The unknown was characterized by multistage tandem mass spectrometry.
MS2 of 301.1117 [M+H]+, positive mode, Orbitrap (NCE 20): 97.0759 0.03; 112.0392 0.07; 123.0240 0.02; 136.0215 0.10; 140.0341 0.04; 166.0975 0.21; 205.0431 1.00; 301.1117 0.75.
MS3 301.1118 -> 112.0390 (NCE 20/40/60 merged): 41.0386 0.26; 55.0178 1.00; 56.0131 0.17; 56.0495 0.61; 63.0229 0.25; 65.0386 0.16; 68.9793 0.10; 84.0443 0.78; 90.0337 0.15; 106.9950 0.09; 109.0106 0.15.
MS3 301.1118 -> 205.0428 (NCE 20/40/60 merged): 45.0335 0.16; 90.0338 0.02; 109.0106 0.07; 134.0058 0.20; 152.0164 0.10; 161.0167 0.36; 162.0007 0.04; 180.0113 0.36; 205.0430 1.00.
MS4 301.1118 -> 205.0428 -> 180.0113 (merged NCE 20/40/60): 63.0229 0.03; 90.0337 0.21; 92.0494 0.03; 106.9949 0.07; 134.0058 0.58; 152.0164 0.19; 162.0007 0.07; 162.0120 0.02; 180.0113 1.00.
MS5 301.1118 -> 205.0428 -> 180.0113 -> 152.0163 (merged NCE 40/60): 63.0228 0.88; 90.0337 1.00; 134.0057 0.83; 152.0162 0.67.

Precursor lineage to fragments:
C15H17N4OS+ -(C5H8N2)-> C10H9N2OS+
{"formula": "C15H16N4OS", "smiles": "Cc1cc(C)n(CCNC(=O)c2nc3ccccc3s2)n1"}
